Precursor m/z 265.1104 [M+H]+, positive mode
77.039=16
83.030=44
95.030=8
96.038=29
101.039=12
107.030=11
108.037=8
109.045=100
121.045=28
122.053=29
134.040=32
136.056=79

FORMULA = C12H13FN4O2
FRAGMENTS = 109.045 C7H6F+; 108.037 C7H5F+; 107.030 C7H4F+; 96.038 C6H5F+; 95.030 C6H4F+
DIAGNOSTIC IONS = 109.045 = fluorobenzyl
RDBE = 8
SMILES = COC(=O)CCn1nnc(-c2ccc(F)c(C)c2)n1
INSTRUMENT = Bruker timsTOF Pro 2
COLLISION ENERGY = 60 eV
CCS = 158.9
